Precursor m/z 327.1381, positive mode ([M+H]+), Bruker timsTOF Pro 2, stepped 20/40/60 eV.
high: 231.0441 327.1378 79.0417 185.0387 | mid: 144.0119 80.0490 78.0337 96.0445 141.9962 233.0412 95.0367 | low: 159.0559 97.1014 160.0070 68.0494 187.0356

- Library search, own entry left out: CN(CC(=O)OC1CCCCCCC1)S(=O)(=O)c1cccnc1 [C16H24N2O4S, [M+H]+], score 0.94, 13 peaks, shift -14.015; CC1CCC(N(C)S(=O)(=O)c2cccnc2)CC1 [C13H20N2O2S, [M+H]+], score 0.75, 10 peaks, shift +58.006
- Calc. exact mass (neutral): 326.1300
- Candidate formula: C15H22N2O4S
- Identify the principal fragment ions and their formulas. 231.0441 C8H11N2O4S+; 144.0119 C5H6NO2S+; 80.0490 C5H6N+; 79.0417 C5H5N+; 78.0337 C5H4N+
- Total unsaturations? 6
- Inferred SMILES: CN(CC(=O)OC1CCCCCC1)S(=O)(=O)c1cccnc1
